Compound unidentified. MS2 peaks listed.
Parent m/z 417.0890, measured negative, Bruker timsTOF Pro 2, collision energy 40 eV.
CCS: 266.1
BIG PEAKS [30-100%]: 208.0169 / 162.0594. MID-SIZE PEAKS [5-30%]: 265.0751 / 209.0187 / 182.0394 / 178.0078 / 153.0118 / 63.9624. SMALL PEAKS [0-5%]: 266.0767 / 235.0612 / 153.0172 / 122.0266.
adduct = [M+HCOO]-
formula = C16H21ClN2O4S
smiles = CC1CN(C(=O)NCc2cc(Cl)cc3c2OCC3)CC(C)S1(=O)=O
